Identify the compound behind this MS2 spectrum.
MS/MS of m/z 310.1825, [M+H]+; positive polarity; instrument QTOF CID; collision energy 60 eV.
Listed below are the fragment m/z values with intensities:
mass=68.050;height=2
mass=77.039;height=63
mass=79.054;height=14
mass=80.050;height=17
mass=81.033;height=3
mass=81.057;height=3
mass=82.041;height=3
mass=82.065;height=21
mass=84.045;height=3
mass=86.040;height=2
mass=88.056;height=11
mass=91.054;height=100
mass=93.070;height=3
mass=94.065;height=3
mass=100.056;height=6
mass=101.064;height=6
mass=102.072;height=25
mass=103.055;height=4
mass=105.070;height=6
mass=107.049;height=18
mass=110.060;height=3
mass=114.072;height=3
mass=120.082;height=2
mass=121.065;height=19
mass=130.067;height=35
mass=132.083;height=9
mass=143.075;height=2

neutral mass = 309.1740
precursor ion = C17H25FNO3+
fragments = 130.067 C6H9FNO+, 102.072 C5H9FN+, 91.054 C7H7+, 82.065 C5H8N+, 77.039 C6H5+
diagnostic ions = 77.039 = phenyl
formula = C17H24FNO3
rdbe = 6
groups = amide, alcohol, benzene ring, pyrrolidine
smiles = CC(C)(C)c1ccccc1OCC(=O)N1CC(F)CC1CO
name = 2-(2-tert-butylphenoxy)-1-[(2S,4S)-4-fluoro-2-(hydroxymethyl)pyrrolidin-1-yl]ethan-1-one
